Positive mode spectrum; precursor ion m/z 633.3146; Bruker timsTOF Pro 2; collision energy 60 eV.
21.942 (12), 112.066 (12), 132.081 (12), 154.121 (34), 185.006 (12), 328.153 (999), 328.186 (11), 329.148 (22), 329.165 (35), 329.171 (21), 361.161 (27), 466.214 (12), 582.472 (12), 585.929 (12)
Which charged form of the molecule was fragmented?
[2M+Na]+
Which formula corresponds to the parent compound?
C17H23NO4
Major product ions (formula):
328.153 C17H23NNaO4+
Structure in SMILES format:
CCOC(=O)C1CCCN(C(=O)C(OC)c2ccccc2)C1
